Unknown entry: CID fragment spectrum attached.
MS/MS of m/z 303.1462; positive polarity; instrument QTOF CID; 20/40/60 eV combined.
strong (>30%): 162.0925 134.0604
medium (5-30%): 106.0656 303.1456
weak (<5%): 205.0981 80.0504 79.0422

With [M+H]+ as the ion type, we get M = 303.1462 - 1.0073 = 302.1389.
32 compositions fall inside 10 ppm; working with C15H18N4O3 (+3.4 ppm; RDBE 9).
Which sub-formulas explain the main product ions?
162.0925 C10H12NO+, loss of C5H7N3O2
134.0604 C8H8NO+, loss of C7H11N3O2
106.0656 C7H8N+, loss of C8H11N3O3
Fragmentation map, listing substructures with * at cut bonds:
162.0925 *C1CCCOC1c1ccncc1
134.0604 *CCOC(*)c1ccncc1
Everything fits C1COC(c2ccncc2)C(NC(=O)Nc2nocc2C)C1, a C15H18N4O3 molecule.
